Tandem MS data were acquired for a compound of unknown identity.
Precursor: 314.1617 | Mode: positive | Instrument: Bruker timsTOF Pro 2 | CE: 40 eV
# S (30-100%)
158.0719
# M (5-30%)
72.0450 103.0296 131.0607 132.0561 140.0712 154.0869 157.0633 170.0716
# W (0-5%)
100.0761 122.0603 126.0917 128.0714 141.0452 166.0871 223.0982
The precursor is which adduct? [M+H]+
Formula: C16H19N5O2
Give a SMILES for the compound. CN(C)C(=O)C1CC(=O)N(C2CN(c3cccc(C#N)n3)C2)C1
Q: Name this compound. 1-[1-(6-cyanopyridin-2-yl)azetidin-3-yl]-N,N-dimethyl-5-oxopyrrolidine-3-carboxamide
